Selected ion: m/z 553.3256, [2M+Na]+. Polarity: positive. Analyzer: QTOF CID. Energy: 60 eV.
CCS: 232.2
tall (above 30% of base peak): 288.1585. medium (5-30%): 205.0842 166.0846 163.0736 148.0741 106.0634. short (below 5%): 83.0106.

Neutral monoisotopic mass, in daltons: 265.1678. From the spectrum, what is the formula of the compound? C15H23NO3. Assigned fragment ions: 166.0846 C7H13NNaO2+; 148.0741 C7H11NNaO+; 106.0634 C5H9NNa+. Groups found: carboxylic acid, amide, piperidine. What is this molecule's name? 2-{1-[2-(cyclohex-1-en-1-yl)acetyl]piperidin-2-yl}acetic acid. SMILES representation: O=C(O)CC1CCCCN1C(=O)CC1=CCCCC1.
